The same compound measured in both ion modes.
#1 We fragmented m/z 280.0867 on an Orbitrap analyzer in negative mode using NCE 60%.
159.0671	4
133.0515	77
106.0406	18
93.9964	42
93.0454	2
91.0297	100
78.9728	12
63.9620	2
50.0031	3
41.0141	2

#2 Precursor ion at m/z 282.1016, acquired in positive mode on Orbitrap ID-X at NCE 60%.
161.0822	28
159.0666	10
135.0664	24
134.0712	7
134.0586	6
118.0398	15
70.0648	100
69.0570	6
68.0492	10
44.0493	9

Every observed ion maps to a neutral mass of 281.0940 from 280.0867 as [M-H]-; 281.0943 from 282.1016 as [M+H]+.
formula: C11H15N5O2S
fragments: from the [M-H]- precursor, 159.0671 C8H7N4-; 133.0515 C6H5N4-; 93.9964 CH4NO2S-; 78.9728 HNO2S-
smiles: CS(=O)(=O)NC1CC(Nc2ncnc3[nH]ccc23)C1
